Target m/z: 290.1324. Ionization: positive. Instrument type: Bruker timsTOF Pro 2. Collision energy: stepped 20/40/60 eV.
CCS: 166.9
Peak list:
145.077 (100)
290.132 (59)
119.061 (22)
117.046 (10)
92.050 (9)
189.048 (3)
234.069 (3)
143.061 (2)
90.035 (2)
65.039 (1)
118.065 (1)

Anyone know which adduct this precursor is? [M+H-H2O]+
Chemical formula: C15H21N3O2S
Can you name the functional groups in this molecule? amide, pyridine, imidazole
SMILES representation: Cc1cccc2nc(CS(=O)CC(=O)NC(C)(C)C)cn12
